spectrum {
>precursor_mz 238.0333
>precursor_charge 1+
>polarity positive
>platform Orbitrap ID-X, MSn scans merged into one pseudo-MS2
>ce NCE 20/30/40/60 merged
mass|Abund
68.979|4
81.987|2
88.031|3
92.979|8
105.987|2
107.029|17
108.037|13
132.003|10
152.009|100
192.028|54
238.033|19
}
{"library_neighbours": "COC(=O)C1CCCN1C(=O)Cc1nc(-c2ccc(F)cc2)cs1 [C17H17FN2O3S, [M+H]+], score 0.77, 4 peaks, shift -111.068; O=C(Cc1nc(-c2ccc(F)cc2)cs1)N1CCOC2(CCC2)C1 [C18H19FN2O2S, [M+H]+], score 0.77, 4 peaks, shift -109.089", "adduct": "[M+H]+", "neutral_mass": "237.0260", "candidate_formulas": "C11H8FNO2S (+0.2 ppm), C9H2F3N5 (-0.9 ppm), C6H9ClFN5S (+3.8 ppm), C8H9F2NO3S (-4.6 ppm); 7 CHNOPSFCl formulas within 5 ppm", "formula": "C11H8FNO2S", "fragments": "192.028 C10H7FNS+, 68.979 C3HS+", "neutral_losses": "CH2O2 (formic acid (or H2O + CO)) to 192.028", "groups": "carboxylic acid; benzene ring; thiazole; aryl fluoride", "smiles": "O=C(O)Cc1nc(-c2ccccc2F)cs1"}
